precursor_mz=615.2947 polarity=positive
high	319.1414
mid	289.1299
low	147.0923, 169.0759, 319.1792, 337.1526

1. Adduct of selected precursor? [2M+Na]+
2. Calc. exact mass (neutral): 296.1525
3. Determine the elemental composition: C18H20N2O2
4. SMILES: CN(C)c1ccc(C(=O)NC2(c3ccccc3)COC2)cc1
5. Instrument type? Bruker timsTOF Pro 2
6. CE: 60 eV
7. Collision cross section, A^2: 270.3
